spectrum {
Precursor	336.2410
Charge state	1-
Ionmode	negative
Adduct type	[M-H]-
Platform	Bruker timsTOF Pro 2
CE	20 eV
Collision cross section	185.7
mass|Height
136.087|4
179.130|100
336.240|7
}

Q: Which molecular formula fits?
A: C17H31N5O2
Q: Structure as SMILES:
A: C(C)C(CC)(CNC(=O)N1CCn2c(C(C)C)nnc2C1C)OC
